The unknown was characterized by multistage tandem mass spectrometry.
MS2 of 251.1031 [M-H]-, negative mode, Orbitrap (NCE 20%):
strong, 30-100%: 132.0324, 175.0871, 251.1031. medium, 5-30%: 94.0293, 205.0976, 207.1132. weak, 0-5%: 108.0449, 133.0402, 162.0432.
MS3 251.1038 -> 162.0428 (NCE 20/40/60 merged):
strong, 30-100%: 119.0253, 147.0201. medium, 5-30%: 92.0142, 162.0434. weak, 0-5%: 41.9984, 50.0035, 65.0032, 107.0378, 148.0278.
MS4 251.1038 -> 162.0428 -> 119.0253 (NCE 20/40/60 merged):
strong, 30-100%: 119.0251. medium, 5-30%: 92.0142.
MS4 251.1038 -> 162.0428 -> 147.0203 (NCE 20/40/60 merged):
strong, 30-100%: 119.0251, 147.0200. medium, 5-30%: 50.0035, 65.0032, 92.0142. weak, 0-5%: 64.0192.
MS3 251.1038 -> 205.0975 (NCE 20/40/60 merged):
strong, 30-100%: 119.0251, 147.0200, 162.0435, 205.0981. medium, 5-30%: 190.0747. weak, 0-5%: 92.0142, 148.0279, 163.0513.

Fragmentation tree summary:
C12H15N2O4- -(C4H9O2)-> C8H6N2O2- -(C2H3O)-> C6H3N2O-
C12H15N2O4- -(C4H9O2)-> C8H6N2O2- -(CH3)-> C7H3N2O2-
C12H15N2O4- -(CH2O2)-> C11H13N2O2-
{"formula": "C12H16N2O4", "smiles": "C(=O)(O)CN(CCC)C(=O)c1cccnc1OC"}
